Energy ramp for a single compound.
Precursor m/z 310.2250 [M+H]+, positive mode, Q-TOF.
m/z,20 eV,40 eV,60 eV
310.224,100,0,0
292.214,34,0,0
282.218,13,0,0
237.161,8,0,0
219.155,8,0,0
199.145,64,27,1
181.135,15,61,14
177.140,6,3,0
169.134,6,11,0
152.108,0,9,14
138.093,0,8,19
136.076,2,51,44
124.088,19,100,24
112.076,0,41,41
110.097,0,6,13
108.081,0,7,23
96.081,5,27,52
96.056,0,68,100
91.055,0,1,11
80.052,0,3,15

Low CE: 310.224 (C15H28N5O2+) most intense. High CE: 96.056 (C4H6N3+) most intense.
Question: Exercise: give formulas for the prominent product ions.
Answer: 292.214 C15H26N5O+; 199.145 C10H19N2O2+; 181.135 C10H17N2O+; 169.134 C9H17N2O+; 152.108 C9H14NO+; 138.093 C8H12NO+; 136.076 C8H10NO+; 124.088 C6H10N3+
Question: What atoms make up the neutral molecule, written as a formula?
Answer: C15H27N5O2
Question: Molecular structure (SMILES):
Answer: CCn1nnc(C)c1CN1CCCC(O)(CC(=O)N(C)C)C1
